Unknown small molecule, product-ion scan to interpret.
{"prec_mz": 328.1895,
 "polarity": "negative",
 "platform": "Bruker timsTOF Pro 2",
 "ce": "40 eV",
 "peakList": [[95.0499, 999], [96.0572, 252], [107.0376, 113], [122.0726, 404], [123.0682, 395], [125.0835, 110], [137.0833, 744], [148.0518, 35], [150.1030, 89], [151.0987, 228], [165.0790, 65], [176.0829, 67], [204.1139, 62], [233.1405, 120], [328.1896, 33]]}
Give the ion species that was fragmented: [M-H]-
Which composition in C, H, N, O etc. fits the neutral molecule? C16H23N7O
Putative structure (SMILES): CCn1nc(NC(=O)C2Cn3c(C)nnc3CN2C)cc1C1CC1
